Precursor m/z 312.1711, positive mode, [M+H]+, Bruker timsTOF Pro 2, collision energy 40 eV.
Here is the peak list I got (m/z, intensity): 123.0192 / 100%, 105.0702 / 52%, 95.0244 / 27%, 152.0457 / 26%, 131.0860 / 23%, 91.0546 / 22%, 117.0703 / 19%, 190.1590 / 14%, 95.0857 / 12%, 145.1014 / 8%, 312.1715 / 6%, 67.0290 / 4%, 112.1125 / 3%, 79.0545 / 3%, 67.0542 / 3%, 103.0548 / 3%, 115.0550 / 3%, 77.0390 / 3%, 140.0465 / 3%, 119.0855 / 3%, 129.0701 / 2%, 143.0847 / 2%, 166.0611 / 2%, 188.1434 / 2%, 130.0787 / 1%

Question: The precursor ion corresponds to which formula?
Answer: C18H22N3O2+
Question: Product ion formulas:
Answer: 152.0457 C6H6N3O2+, 131.0860 C10H11+, 123.0192 C5H3N2O2+, 105.0702 C8H9+, 95.0244 C4H3N2O+
Question: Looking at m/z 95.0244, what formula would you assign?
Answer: C4H3N2O+
Question: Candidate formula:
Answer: C18H21N3O2
Question: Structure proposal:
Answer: n1[nH]c(=O)ccc1C(=O)N1CCCC(C)(c2ccccc2)CC1
